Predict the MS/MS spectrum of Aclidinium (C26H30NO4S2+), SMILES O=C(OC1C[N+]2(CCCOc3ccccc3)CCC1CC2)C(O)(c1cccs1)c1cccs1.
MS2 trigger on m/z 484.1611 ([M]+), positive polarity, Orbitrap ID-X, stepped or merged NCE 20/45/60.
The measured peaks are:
79.0541,0.03
96.0807,0.10
107.0490,0.17
110.9898,0.06
122.0963,0.03
124.1120,0.16
128.1068,0.05
135.0803,0.10
140.1069,0.35
152.1432,0.03
168.1383,0.04
194.9931,0.03
216.1382,0.14
244.1691,0.03
262.1797,1.00
484.1610,0.20
